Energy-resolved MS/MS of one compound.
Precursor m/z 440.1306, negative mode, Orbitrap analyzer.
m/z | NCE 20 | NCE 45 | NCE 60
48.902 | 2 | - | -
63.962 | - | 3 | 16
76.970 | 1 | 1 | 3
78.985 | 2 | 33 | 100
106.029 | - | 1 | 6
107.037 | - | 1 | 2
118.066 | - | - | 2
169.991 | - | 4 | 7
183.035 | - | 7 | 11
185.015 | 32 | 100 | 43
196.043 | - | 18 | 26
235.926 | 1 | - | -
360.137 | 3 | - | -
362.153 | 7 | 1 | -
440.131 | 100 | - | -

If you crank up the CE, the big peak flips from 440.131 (C19H26N3O5S2-) to 78.985 (CH3O2S-).
Question: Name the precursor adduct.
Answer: [M-H]-
Question: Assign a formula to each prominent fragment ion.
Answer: 196.043 C9H10NO2S-, 185.015 C7H7NO3S-, 78.985 CH3O2S-, 63.962 O2S-
Question: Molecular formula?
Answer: C19H27N3O5S2
Question: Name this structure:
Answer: Dofetilide
Question: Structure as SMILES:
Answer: CN(CCOc1ccc(NS(C)(=O)=O)cc1)CCc1ccc(NS(C)(=O)=O)cc1
